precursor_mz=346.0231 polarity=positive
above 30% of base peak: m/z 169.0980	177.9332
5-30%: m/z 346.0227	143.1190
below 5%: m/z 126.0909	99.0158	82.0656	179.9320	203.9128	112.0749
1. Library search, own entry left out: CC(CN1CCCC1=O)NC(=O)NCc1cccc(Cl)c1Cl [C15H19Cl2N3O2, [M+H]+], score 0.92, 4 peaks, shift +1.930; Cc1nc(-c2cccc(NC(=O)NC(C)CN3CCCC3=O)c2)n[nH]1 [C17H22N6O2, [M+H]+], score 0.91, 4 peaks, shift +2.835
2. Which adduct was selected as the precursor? [M+H]+
3. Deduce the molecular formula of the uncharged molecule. C12H16BrN3O2S
4. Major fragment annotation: 177.9332 C4H5BrNS+, 169.0980 C8H13N2O2+, 143.1190 C7H15N2O+, 126.0909 C7H12NO+
5. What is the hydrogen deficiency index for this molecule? 6
6. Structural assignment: CN1CC(CCNC(=O)Nc2cscc2Br)CC1=O
7. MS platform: Bruker timsTOF Pro 2
8. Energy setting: 20 eV
9. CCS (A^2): 165.1
